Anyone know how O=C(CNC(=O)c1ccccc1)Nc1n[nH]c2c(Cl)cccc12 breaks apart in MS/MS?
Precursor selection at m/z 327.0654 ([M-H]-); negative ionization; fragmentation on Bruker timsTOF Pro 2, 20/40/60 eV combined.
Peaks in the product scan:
**s, above 30% of base peak** 166.018, 327.066
**m, 5-30%** 116.051, 130.041, 160.041
